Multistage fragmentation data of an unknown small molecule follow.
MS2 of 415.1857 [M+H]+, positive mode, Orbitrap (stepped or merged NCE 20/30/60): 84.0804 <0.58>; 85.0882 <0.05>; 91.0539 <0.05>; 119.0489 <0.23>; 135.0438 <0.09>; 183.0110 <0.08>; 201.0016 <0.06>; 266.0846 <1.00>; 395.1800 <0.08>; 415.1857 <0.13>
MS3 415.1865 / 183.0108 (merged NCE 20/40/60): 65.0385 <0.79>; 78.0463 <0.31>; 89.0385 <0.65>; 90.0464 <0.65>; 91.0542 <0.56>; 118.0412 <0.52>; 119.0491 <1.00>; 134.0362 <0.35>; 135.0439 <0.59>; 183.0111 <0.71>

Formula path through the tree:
C20H29F2N2O3S+, minus C12H22F2N2 gives C8H7O3S+
- Provide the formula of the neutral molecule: C20H28F2N2O3S
- Structural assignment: Cc1ccc(S(=O)(=O)N2CCCCC2)cc1C(=O)NCC1CCC(F)(F)CC1
